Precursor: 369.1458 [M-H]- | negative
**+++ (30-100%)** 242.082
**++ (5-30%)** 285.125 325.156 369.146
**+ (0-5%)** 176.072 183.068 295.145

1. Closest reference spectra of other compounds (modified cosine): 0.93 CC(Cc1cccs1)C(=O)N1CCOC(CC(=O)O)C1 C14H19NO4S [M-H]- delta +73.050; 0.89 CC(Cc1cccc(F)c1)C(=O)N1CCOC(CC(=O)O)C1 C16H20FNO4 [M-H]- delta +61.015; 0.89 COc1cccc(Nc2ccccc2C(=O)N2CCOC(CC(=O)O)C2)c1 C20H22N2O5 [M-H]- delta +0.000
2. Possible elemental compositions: C20H22N2O5 (+0.6 ppm), C23H24ClFO (+8.4 ppm), C22H24FO2P (+8.9 ppm); 91 CHNOPSFCl formulas within 10 ppm
3. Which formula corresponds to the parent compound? C20H22N2O5
4. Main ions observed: 325.156 C19H21N2O3-, 285.125 C16H17N2O3-
5. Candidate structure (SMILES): COc1ccc(Nc2ccccc2C(=O)N2CCOC(CC(=O)O)C2)cc1
6. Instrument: Bruker timsTOF Pro 2
7. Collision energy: 20 eV
8. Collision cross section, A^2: 189.4
